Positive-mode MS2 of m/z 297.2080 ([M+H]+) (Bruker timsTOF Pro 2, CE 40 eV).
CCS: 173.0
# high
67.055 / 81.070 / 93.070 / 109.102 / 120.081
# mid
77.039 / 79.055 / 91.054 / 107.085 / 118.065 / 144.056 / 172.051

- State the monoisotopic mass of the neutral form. 296.2001
- Precursor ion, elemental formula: C18H25N4+
- What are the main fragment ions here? 120.081 C8H10N+, 109.102 C8H13+, 67.055 C5H7+
- What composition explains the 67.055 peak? C5H7+
- How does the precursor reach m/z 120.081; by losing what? C10H15N3
- Which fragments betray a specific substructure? 91.054 = benzyl/tropylium, 77.039 = phenyl
- Neutral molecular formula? C18H24N4
- Rings/DBs: 9
- Substructures: secondary amine; benzene ring
- Structure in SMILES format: CC12CC1CCCC2NCc1ccc(Cn2cncn2)cc1
